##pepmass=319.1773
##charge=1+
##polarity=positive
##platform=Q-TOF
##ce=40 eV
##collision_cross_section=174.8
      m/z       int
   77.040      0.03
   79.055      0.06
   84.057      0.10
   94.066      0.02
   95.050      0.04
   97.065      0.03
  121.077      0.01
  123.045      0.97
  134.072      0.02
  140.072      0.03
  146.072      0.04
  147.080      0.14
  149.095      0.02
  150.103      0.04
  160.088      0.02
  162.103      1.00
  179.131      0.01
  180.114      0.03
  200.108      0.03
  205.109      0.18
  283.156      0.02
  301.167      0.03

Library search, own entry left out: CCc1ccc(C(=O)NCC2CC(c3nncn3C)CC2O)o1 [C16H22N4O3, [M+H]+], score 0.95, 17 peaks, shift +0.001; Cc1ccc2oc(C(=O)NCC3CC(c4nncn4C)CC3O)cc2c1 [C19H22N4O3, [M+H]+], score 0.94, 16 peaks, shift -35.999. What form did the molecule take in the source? [M+H]+. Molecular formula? C16H22N4O3. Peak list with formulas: 205.109 C10H13N4O+; 162.103 C9H12N3+; 123.045 C7H7O2+; 84.057 C3H6N3+; 79.055 C6H7+. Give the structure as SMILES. CCc1ccoc1C(=O)NCC1CC(c2nncn2C)CC1O.
